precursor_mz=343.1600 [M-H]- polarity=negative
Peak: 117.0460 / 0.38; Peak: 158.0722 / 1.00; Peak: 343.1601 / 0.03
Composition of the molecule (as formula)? C18H24N4OS. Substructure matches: amide, thioether, benzene ring, pyrimidine. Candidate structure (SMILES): CC(SCc1nc(N)c2ccccc2n1)C(=O)N1CCCCCC1. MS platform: Bruker timsTOF Pro 2. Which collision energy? 20/40/60 eV combined. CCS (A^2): 193.6.
